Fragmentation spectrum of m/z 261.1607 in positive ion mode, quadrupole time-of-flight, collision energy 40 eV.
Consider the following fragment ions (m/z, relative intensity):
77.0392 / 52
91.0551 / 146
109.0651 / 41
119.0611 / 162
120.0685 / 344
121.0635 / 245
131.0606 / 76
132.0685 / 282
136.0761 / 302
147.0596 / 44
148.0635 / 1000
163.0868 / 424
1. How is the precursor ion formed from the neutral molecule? [M+H]+
2. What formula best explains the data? C15H20N2O2
3. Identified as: 3-[(3-methoxyphenyl)methyl]-5-(2-methylbutyl)-1,2,4-oxadiazole
4. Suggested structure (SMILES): CCC(C)Cc1nc(Cc2cccc(OC)c2)no1
